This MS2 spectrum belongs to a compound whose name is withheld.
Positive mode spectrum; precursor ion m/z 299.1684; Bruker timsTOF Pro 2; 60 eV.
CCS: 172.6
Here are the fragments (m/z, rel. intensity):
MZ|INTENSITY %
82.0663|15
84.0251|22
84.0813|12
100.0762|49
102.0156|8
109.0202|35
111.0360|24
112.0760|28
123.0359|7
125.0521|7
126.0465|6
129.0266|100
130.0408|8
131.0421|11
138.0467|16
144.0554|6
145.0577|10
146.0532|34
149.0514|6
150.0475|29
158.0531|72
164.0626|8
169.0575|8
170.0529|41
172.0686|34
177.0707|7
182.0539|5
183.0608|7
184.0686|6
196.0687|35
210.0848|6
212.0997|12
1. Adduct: [M+H]+
2. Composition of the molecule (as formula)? C14H20F2N4O
3. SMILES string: CC1CN(c2cc(C(F)F)ncn2)CC1N1CCOCC1
